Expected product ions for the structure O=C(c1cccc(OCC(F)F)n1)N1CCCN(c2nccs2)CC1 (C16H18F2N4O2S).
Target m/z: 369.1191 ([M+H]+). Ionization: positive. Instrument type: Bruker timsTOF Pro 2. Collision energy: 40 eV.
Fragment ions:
#m/z;relative abundance;Ion
93.0216;0.03;
94.0290;0.06;C5H4NO+
113.0170;0.05;C4H5N2S+
139.0329;0.03;C6H7N2S+
141.0484;0.11;C6H9N2S+
158.0416;1.00;C7H6F2NO+
176.0522;0.08;
185.0526;0.04;C8H7F2N2O+
186.0365;0.34;C8H6F2NO2+
215.0631;0.21;C9H9F2N2O2+
229.0785;0.09;C10H11F2N2O2+
243.0941;0.17;C11H13F2N2O2+
326.0776;0.04;C14H14F2N3O2S+
369.1193;0.10;C16H19F2N4O2S+
